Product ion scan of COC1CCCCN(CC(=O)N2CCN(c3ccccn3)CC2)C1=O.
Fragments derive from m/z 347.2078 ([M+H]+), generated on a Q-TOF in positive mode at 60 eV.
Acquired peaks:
70.0657 4 C4H8N+
79.0548 8 C6H7+
81.0578 6 C5H7N+
94.0654 10 C6H8N+
96.0813 54 C6H10N+
98.0969 100 C6H12N+
121.0763 33 C7H9N2+
128.1074 53 C7H14NO+
CCS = 174.1
